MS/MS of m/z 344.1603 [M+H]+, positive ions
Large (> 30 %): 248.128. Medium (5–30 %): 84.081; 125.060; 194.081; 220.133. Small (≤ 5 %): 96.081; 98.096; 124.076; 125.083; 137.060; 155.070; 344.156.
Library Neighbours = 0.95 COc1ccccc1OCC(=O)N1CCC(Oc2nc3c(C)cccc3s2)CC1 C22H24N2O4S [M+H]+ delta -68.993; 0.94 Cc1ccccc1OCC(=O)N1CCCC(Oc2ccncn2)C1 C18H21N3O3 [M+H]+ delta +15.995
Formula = C18H21N3O4
Fragments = 248.128 C14H18NO3+, 220.133 C13H18NO2+, 194.081 C10H12NO3+, 125.060 C7H9O2+, 84.081 C5H10N+
Diagnostic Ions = 84.081 = tetrahydropyridinium (piperidine type)
Groups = amide, methoxy, benzene ring, piperidine, pyrimidine
Smiles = COc1ccccc1OCC(=O)N1CCCC(Oc2ncccn2)C1
Instrument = Orbitrap ID-X
Collision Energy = NCE 20%
